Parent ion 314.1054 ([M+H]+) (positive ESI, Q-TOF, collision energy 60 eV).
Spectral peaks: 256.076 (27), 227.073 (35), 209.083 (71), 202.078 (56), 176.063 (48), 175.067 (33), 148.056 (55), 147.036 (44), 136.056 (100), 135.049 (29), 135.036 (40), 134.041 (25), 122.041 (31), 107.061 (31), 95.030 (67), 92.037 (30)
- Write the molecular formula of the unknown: C15H12FN5O2
- Substance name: 8-(2-fluorophenyl)-1,7-dimethyl-1H,2H,3H,4H,8H-imidazo[1,2-g]purine-2,4-dione
- Connectivity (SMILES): Cc1cn2c3c(=O)[nH]c(=O)n(C)c3nc2n1-c1ccccc1F
